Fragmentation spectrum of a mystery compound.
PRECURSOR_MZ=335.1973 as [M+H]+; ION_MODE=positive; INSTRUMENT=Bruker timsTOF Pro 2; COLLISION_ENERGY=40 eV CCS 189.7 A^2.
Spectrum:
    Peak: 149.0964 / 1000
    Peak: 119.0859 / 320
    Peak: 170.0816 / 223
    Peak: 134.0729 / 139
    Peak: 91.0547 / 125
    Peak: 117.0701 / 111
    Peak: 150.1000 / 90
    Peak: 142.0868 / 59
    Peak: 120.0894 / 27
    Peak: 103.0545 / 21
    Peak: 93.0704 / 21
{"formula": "C18H26N2O4", "name": "N-[(1R)-1-(2-methoxy-5-methylphenyl)ethyl]-4-(morpholin-4-yl)-4-oxobutanamide", "smiles": "COc1ccc(C)cc1C(C)NC(=O)CCC(=O)N1CCOCC1"}
